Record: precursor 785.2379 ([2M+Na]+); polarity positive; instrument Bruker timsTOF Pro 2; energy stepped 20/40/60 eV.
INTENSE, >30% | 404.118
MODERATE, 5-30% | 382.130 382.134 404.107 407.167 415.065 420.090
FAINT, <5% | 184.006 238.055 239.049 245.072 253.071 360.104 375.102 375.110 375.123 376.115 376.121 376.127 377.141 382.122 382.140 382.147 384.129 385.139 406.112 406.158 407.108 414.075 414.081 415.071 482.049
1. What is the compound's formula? C19H19N5O2S
2. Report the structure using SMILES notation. Cc1ccccc1-c1nc(C(=O)N2CCN(c3cnn(C)c3)C(=O)C2)cs1
